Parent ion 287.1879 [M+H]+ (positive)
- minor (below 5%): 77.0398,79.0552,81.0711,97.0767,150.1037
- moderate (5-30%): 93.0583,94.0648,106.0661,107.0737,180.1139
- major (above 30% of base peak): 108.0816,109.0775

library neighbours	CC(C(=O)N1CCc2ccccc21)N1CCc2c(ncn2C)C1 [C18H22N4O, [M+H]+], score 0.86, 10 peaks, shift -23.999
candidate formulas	C10H24F2N4O3 (-3.6 ppm), C16H22N4O (+4.4 ppm), C16H30S2 (+6.0 ppm), C13H26N4OS (-7.4 ppm); 11 CHNOPSFCl formulas within 10 ppm
formula	C16H22N4O
fragments	109.0775 C6H9N2+, 108.0816 C7H10N+, 107.0737 C7H9N+
groups	tertiary amine; pyridine; morpholine; pyrazole
smiles	Cc1n[nH]c(C)c1C1COCCN1Cc1cncc(C)c1
instrument	Bruker timsTOF Pro 2
collision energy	40 eV
